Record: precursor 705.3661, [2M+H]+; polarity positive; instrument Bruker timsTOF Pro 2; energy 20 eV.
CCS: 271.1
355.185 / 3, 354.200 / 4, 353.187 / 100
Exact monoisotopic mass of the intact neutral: 352.1787. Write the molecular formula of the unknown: C21H24N2O3. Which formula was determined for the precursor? C42H49N4O6+.
